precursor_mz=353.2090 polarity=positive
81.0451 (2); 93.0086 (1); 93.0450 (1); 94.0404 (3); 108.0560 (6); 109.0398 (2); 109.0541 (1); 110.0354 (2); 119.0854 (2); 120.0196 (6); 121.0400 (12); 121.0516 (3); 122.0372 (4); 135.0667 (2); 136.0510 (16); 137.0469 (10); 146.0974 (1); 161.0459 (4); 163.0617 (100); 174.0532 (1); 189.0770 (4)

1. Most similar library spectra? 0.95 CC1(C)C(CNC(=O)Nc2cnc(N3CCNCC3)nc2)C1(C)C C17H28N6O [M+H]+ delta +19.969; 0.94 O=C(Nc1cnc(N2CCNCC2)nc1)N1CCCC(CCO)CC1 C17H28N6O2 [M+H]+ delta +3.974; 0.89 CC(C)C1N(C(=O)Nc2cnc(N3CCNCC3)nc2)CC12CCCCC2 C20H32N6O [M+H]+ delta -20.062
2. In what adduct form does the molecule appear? [M+H]+
3. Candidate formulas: C21H27F3O (+0.9 ppm), C19H24N6O (+1.6 ppm), C16H34ClN2O2P (-8.3 ppm), C18H31F3OS (-8.7 ppm), C19H29FN2OS (+9.3 ppm); 37 CHNOPSFCl formulas within 10 ppm
4. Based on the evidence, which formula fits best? C19H24N6O
5. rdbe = 11
6. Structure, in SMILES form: Cc1cccc2c1CN(C(=O)Nc1cnc(N3CCNCC3)nc1)CC2
7. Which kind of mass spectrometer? Bruker timsTOF Pro 2
8. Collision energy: 60 eV
9. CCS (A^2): 197.9
